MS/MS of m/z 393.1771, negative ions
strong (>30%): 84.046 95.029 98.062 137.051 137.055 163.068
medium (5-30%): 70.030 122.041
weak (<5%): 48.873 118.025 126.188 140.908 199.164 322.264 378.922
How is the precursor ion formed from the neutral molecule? [M+HCOO]-
Candidate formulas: C19H31Cl2F (+0.6 ppm), C17H24N4O4 (-2.5 ppm), C15H23F3N4O2 (+4.6 ppm); 41 CHNOPSFCl formulas within 10 ppm
Molecular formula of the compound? C15H23F3N4O2
What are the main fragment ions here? 163.068 C9H8FN2-, 137.051 C7H6FN2-, 98.062 C5H8NO-, 84.046 C4H6NO-, 70.030 C3H4NO-
Proposed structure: CC(NC(=O)N1CCCC1CO)c1c(C)nn(CC(F)(F)F)c1C
Which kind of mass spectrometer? Bruker timsTOF Pro 2
Energy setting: 60 eV
Collision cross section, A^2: 189.2
